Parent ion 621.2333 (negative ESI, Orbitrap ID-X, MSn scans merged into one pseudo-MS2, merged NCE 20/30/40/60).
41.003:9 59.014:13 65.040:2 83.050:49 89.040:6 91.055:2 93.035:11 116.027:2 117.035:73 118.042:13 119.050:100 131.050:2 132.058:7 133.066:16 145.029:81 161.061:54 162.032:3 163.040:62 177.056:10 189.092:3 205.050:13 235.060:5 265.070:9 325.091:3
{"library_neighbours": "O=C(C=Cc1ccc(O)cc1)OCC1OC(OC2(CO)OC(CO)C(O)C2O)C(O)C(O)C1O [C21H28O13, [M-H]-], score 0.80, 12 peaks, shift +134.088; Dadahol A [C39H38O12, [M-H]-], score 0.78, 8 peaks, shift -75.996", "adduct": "[M-H]-", "candidate_formulas": "C30H36FN8O2PS (+0.4 ppm), C31H35F5N4O2S (+0.8 ppm), C34H38O11 (-1.3 ppm), C21H45ClFN8O4PS2 (-1.5 ppm), C24H40Cl2F4N6O4 (-3.0 ppm); 385 CHNOPSFCl formulas within 5 ppm", "formula": "C34H38O11", "fragments": "163.040 C9H7O3-, 161.061 C10H9O2-, 145.029 C9H5O2-, 133.066 C9H9O-, 119.050 C8H7O-, 118.042 C8H6O-, 117.035 C8H5O-, 83.050 C5H7O-", "class": "Linear diarylheptanoids", "smiles": "O=C(CCc1ccc(O)cc1)CC(CCc1ccc(O)cc1)OC1OC(COC(=O)C=Cc2ccc(O)cc2)C(O)C(O)C1O"}
